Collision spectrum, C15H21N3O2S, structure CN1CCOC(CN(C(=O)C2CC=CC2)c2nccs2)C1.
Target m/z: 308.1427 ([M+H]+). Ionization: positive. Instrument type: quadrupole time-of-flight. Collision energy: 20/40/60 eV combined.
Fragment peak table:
m/z: 67.0546 | height: 0.09
m/z: 113.0176 | height: 0.07
m/z: 114.0922 | height: 0.14
m/z: 139.0331 | height: 0.14
m/z: 157.0438 | height: 0.10
m/z: 214.1014 | height: 1.00
m/z: 308.1428 | height: 0.36
Ion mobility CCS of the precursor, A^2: 166.7
